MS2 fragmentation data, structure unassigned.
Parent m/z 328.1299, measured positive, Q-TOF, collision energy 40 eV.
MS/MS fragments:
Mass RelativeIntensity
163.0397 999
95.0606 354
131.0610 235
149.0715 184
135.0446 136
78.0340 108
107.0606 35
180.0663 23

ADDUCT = [M+H]+
NEUTRAL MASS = 327.1219
PRECURSOR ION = C17H18N3O4+
FRAGMENTS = 163.0397 C9H7O3+; 131.0610 C8H7N2+; 95.0606 C5H7N2+
FORMULA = C17H17N3O4
RDBE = 11
GROUPS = ester, amide, methoxy, benzene ring, pyridine
SMILES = c1ccc(C(=O)NCCC(=O)Nc2ccccn2)cc1C(=O)OC
NAME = methyl 3-({2-[(pyridin-2-yl)carbamoyl]ethyl}carbamoyl)benzoate
